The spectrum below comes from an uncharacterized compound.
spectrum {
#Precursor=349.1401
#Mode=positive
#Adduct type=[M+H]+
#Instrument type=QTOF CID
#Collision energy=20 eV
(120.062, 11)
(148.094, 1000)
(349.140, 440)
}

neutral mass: 348.1319
fragments: 148.094 C7H12F2N+
formula: C15H22F2N2O3S
name: N-[1-(2,2-difluoroethyl)piperidin-4-yl]-3-ethoxybenzene-1-sulfonamide
smiles: CCOc1cccc(S(=O)(=O)NC2CCN(CC(F)F)CC2)c1
